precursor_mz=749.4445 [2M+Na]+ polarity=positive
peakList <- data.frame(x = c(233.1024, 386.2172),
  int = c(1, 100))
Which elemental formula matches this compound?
C18H29N5O3
Major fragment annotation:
386.2172 C18H29N5NaO3+
Which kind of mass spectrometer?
Bruker timsTOF Pro 2
Energy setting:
60 eV
Collision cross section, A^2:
274.8
